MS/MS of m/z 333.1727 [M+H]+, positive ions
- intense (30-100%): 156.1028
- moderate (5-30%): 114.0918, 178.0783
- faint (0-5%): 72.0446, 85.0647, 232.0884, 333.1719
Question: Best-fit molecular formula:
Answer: C17H21FN4O2
Question: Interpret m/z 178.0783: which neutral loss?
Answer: C8H13NO2
Question: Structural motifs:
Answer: amide; benzene ring; pyrazole; aryl fluoride
Question: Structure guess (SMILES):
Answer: CC(C)(C)C(=O)NCCC(=O)Nc1cc(F)ccc1-n1cccn1
Question: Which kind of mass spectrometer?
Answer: Bruker timsTOF Pro 2
Question: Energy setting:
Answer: 20 eV
Question: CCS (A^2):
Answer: 179.5
